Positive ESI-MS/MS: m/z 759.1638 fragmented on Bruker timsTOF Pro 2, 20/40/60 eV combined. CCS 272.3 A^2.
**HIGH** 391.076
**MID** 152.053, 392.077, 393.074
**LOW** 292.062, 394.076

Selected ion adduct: [2M+Na]+. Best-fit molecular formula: C16H20N2O4S2. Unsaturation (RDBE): 8. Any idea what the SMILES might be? COc1cc(OC)cc(S(=O)(=O)NC(c2ncc(C)s2)C2CC2)c1. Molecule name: N-[cyclopropyl(5-methyl-1,3-thiazol-2-yl)methyl]-3,5-dimethoxybenzene-1-sulfonamide.
